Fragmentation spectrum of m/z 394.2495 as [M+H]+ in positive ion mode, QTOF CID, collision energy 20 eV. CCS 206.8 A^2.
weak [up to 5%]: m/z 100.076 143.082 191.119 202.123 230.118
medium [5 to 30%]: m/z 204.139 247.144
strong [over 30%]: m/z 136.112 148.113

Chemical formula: C24H31N3O2
Which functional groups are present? aniline nitrogen, urea, benzene ring, piperidine
What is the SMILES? CCCNc1ccc(CNC(=O)N2CCCC3OC(c4ccccc4)CC32)cc1
